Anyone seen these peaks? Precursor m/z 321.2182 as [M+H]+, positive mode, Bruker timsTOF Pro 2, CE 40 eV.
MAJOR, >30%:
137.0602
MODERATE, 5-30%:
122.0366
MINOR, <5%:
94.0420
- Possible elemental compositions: C17H33ClO3 (-2.8 ppm), C18H28N2O3 (+2.9 ppm), C16H25FN6 (-4.8 ppm), C12H29N6O2P (+6.1 ppm), C15H32N2O3S (-7.6 ppm); 15 CHNOPSFCl formulas within 10 ppm
- What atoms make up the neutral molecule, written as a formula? C18H28N2O3
- What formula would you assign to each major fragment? 137.0602 C8H9O2+, 122.0366 C7H6O2+, 94.0420 C6H6O+
- RDB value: 6
- Functional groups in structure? amide, methoxy, primary amine, benzene ring
- SMILES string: COc1cc(CNC(=O)CC(C)(C)N)ccc1OC1CCCC1
